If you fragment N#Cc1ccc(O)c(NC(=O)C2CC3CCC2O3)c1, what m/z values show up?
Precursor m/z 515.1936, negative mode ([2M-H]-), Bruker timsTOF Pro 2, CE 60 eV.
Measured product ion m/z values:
over 30%: 133.0408 [C7H5N2O-]
5 to 30%: 132.0333 [C7H4N2O-] 159.0197 [C8H3N2O2-]
up to 5%: 159.0255
